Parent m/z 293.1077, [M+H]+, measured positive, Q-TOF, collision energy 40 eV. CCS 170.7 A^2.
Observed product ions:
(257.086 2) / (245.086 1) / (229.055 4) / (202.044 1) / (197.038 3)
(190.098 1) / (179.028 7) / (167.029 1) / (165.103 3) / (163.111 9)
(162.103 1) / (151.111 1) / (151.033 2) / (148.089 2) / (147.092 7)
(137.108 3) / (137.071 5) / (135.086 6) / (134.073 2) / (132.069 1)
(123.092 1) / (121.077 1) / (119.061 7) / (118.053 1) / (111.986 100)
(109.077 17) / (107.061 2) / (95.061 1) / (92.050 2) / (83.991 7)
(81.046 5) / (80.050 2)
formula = C13H16N4O2S
groups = amide, pyrazole, thiazole
smiles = CCn1cc(C2OCCC2NC(=O)c2cscn2)cn1
name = N-[(2R,3S)-2-(1-ethyl-1H-pyrazol-4-yl)oxolan-3-yl]-1,3-thiazole-4-carboxamide
